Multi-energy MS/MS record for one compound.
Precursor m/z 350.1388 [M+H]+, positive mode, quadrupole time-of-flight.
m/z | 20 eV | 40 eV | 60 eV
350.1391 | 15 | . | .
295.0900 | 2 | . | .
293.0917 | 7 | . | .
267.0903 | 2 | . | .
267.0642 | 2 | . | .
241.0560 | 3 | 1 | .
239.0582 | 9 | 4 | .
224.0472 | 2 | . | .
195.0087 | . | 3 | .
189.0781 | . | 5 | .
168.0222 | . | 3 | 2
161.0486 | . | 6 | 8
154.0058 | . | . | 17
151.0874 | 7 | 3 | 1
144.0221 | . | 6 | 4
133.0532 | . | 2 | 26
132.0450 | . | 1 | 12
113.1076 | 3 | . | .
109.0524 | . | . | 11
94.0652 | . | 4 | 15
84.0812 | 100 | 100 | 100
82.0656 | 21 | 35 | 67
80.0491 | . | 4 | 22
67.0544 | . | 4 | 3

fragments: 154.0058 C7H5ClNO+, 132.0450 C8H6NO+, 84.0812 C5H10N+, 82.0656 C5H8N+
formula: C16H20ClN5O2
smiles: CCOc1c(Cl)cccc1NC(=O)c1cn(C2CCNCC2)nn1
